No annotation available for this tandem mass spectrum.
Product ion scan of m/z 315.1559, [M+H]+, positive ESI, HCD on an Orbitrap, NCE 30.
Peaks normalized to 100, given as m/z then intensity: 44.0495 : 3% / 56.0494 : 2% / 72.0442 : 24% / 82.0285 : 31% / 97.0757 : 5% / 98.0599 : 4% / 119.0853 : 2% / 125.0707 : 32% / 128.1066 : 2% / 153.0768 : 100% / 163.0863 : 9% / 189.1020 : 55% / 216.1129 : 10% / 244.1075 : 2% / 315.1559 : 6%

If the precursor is [M+H]+, then M = 315.1559 - 1.0073 = 314.1486 Da.
Even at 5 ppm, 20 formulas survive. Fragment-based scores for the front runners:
C15H26N2OS2 -0.1 ppm, 76%
C10H19ClN10 +1.1 ppm, 67%
C15H18N6O2 -1.6 ppm, 100%
C9H24Cl2N8 -4.7 ppm, 60%
Under C15H18N6O2, m/z 216.1129 reads as C12H14N3O+; under C15H26N2OS2 it has no valid formula.
Highest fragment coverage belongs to C15H18N6O2, which deviates by -1.6 ppm and has RDBE 10.
Key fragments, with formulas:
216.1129 C12H14N3O+, loss of C3H5N3O
189.1020 C11H13N2O+, loss of C4H6N4O
163.0863 C9H11N2O+, loss of C6H8N4O
153.0768 C6H9N4O+, loss of C9H10N2O
97.0757 C5H9N2+, loss of C10H10N4O2
72.0442 C3H6NO+, loss of C12H13N5O
44.0495 C2H6N+, loss of C13H13N5O2
Rough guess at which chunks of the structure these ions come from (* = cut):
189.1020 *CCn1nc(C)c(-c2ccco2)c1C
163.0863 *n1nc(C)c(-c2ccco2)c1C
153.0768 *CCNC(=O)c1cn(C)nn1
97.0757 *c1c(C)nn(*)c1C
Verdict: Cc1nn(CCNC(=O)c2cn(C)nn2)c(C)c1-c1ccco1 (formula C15H18N6O2).
A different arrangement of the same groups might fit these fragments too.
